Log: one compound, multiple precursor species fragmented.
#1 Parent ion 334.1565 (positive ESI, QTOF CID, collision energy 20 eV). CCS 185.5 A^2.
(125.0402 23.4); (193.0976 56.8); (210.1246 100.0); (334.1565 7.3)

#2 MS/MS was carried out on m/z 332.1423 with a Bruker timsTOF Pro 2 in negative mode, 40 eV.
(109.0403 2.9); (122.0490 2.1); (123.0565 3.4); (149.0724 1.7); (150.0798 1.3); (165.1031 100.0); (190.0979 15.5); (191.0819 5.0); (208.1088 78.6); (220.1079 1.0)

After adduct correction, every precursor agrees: 333.1492 from 334.1565 as [M+H]+, 333.1496 from 332.1423 as [M-H]-.
Deduce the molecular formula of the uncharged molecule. C17H20FN3O3. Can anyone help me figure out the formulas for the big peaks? from the [M+H]+ precursor, 193.0976 C10H13N2O2+, 125.0402 C7H6FO+. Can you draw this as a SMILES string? Cc1nc(C(C)(C)C)[nH]c(=O)c1C(=O)NCc1ccc(O)c(F)c1.
